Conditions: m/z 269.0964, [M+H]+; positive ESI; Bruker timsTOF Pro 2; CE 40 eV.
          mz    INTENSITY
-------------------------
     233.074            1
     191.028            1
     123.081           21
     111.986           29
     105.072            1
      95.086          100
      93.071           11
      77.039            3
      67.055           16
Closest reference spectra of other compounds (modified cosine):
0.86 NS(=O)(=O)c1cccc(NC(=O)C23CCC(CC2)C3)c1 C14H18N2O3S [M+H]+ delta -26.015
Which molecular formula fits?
C12H16N2O3S
Identify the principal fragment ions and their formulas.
123.081 C8H11O+; 111.986 C4H2NOS+; 95.086 C7H11+
Does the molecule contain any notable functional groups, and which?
carboxylic acid; amide; thiazole
Structure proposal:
O=C(NC1CCCCCC1C(=O)O)c1cscn1
Assigned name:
2-(1,3-thiazole-4-amido)cycloheptane-1-carboxylic acid
